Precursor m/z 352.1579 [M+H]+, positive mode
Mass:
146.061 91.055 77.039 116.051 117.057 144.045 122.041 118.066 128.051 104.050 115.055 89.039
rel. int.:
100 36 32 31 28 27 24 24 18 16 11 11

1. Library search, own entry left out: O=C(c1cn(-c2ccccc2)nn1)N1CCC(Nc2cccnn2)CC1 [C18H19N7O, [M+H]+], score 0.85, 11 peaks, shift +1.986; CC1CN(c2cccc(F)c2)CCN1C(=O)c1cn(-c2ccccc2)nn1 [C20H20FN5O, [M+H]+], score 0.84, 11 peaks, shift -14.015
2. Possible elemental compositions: C16H19F2N5O2 (-0.2 ppm), C10H25Cl2F2N7 (-2.9 ppm), C19H18FN5O (+3.1 ppm), C18H26ClN3S (-8.5 ppm), C12H23FN5O4P (+9.8 ppm); 53 CHNOPSFCl formulas within 10 ppm
3. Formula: C19H18FN5O
4. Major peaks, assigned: 122.041 C7H5FN+; 118.066 C8H8N+; 104.050 C7H6N+
5. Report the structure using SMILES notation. O=C(c1cn(-c2ccccc2)nn1)N1CCN(c2ccccc2F)CC1
6. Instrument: Bruker timsTOF Pro 2
7. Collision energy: 60 eV
